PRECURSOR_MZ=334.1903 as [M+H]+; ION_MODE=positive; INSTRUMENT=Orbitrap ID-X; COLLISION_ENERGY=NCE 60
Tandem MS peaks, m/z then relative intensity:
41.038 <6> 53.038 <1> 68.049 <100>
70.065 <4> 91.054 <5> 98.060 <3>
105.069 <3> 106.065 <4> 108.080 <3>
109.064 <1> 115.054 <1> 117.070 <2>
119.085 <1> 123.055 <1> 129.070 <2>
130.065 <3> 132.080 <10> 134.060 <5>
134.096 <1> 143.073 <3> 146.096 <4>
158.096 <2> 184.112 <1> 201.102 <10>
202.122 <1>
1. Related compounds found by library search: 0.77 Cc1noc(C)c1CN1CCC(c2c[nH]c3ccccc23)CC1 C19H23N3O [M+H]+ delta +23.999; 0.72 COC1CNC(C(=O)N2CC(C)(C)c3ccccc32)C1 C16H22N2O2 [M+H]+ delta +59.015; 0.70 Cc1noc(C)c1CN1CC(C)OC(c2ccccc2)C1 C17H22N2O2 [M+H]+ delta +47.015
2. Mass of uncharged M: 333.1841
3. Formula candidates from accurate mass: C13H24F5N3O (-2.8 ppm), C21H23N3O (-3.3 ppm), C14H28N3O4P (+3.8 ppm); 11 CHNOPSFCl formulas within 5 ppm
4. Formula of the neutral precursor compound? C21H23N3O
5. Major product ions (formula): 201.102 C12H13N2O+; 132.080 C9H10N+; 68.049 C4H6N+
6. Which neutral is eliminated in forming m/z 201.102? C9H11N
7. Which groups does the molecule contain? tertiary amine; urea; benzene ring; alkyne
8. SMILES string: Cc1ccccc1NC(=O)NCC#CCN1CCc2ccccc2C1
